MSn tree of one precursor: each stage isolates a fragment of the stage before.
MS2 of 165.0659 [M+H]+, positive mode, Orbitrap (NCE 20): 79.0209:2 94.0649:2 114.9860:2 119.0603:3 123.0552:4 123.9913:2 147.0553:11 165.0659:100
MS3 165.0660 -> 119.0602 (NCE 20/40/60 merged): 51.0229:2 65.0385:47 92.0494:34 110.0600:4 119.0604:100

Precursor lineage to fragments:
C8H9N2O2+ -(CH2O2)-> C7H7N2+
Elemental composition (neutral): C8H8N2O2
Assigned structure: O=C(O)c1cncnc1C1CC1
